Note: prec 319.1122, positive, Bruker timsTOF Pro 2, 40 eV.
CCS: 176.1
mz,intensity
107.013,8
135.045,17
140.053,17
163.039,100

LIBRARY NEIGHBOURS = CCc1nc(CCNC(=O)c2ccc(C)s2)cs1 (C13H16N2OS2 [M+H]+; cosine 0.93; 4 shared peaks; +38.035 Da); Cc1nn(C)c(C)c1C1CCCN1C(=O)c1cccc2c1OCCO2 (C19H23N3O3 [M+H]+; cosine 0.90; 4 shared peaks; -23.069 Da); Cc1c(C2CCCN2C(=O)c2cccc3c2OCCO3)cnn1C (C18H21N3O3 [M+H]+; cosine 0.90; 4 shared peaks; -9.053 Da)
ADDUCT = [M+H]+
NEUTRAL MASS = 318.1038
CANDIDATE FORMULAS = C10H24Cl2N4OS (+0.4 ppm), C11H21F3N2OS2 (+0.6 ppm), C16H18N2O3S (+3.5 ppm), C10H21Cl2FN4O2 (+7.4 ppm); 65 CHNOPSFCl formulas within 10 ppm
FORMULA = C16H18N2O3S
PRECURSOR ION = C16H19N2O3S+
SMILES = c1sc(C(CC)NC(=O)c2ccc3c(c2)OCCO3)nc1C
